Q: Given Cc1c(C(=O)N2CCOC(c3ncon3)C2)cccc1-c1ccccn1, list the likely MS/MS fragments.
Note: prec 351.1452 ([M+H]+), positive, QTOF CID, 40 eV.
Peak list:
167.073/15 [C12H9N+] 168.081/19 [C12H10N+] 196.076/100 [C13H10NO+]
